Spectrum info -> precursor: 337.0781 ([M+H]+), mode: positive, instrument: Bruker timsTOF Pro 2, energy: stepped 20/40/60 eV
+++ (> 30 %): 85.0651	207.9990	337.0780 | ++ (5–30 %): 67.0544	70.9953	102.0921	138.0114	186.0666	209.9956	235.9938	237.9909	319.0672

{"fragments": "207.9990 C10H7ClNS+; 102.0921 C5H12NO+; 85.0651 C5H9O+", "formula": "C16H17ClN2O2S", "smiles": "O=C(Cc1csc(-c2ccc(Cl)cc2)n1)NCC1CCCO1"}
